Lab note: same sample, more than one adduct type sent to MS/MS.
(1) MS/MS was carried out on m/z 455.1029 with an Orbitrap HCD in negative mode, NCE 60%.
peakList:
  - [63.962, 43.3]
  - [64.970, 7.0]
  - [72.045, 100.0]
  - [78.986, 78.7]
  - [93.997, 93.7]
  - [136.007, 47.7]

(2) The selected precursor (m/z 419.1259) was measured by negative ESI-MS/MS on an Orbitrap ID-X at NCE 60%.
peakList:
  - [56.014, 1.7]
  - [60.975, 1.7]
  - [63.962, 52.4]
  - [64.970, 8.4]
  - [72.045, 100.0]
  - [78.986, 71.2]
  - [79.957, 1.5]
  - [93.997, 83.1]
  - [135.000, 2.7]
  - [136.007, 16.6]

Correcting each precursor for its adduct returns 420.1335 from 455.1029 as [M+Cl]-; 420.1332 from 419.1259 as [M-H]-.
Molecular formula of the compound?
C18H23F3N2O4S
Determine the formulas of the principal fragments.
from the [M+Cl]- precursor, 136.007 C3H6NO3S-; 93.997 CH4NO2S-; 78.986 CH3O2S-; 72.045 C3H6NO-; 63.962 O2S-
Putative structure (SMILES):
C(CC(=O)N1CCC(S(=O)(=O)CC(=O)NC)CC1)c1ccc(C(F)(F)F)cc1
